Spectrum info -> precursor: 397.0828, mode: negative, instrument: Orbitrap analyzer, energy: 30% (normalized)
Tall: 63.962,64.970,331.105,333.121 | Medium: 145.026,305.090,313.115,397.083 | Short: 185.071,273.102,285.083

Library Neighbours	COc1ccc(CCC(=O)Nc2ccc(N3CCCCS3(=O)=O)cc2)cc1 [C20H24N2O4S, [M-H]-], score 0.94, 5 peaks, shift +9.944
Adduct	[M-H]-
Candidate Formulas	C19H10F4N6 (-0.6 ppm), C13H18ClF3N6OS (-0.7 ppm), C29H12F2 (-1.6 ppm), C18H17F3N2O3S (-2.8 ppm); 111 CHNOPSFCl formulas within 5 ppm
Formula	C18H17F3N2O3S
Precursor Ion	C18H16F3N2O3S-
Fragments	331.105 C18H14F3N2O-, 64.970 HO2S-, 63.962 O2S-
Smiles	O=C(Nc1ccc(N2CCCCS2(=O)=O)cc1)c1ccccc1C(F)(F)F
